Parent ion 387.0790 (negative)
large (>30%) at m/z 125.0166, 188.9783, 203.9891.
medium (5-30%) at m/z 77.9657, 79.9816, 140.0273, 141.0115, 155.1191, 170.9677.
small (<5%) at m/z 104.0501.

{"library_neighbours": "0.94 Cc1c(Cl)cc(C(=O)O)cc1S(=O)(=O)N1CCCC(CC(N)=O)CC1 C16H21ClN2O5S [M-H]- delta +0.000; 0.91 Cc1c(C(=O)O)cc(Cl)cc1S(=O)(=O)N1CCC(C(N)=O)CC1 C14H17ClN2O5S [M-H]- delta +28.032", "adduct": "[M-H]-", "formula": "C16H21ClN2O5S", "fragments": "203.9891 C7H7ClNO2S-, 188.9783 C7H6ClO2S-, 155.1191 C8H15N2O-, 141.0115 C7H6ClO-, 125.0166 C7H6Cl-", "smiles": "Cc1c(C(=O)O)cc(Cl)cc1S(=O)(=O)N1CCCC(CC(N)=O)CC1", "name": "3-{[4-(carbamoylmethyl)azepan-1-yl]sulfonyl}-5-chloro-2-methylbenzoic acid", "instrument": "Bruker timsTOF Pro 2", "collision_energy": "60 eV", "ccs": "179.2"}
